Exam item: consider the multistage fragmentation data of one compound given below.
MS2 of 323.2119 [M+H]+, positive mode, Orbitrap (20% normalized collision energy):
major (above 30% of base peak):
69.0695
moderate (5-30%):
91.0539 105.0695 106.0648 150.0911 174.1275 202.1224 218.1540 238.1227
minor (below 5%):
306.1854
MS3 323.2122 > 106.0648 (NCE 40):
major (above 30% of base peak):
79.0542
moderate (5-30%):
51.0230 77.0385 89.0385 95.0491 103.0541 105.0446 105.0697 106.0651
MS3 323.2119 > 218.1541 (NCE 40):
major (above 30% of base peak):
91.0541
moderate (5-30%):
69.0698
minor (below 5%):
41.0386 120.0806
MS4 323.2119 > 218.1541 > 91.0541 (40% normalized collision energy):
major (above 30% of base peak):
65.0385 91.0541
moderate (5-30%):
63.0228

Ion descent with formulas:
C21H27N2O+ -(C14H19NO)-> C7H8N+
C21H27N2O+ -(C7H7N)-> C14H20NO+ -(C7H13NO)-> C7H7+
FORMULA: C21H26N2O
SMILES: CC(C1CC1)N(Cc1ccccc1)C(=O)CC(N)c1ccccc1
